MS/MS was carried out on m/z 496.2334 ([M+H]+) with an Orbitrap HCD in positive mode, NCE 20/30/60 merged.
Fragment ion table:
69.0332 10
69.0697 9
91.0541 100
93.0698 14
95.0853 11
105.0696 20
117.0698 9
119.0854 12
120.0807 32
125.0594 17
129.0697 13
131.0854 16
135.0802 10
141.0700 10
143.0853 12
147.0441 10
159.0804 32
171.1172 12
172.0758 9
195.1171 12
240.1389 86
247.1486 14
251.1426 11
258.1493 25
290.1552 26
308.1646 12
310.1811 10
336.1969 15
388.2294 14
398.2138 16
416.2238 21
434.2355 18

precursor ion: C28H34NO7+
diagnostic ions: 91.0541 = benzyl/tropylium
formula: C28H33NO7
class: Alkaloids and derivatives > Cytochalasans
smiles: CC1CC=CC2C3OC3(C)C(C)C3C(Cc4ccccc4)NC(=O)C23OC(=O)OC=CC(C)(O)C1=O
reported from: Mariannaea elegans, Aspergillus flavipes, Aspergillus clavatus, Rosellinia necatrix and 2 more
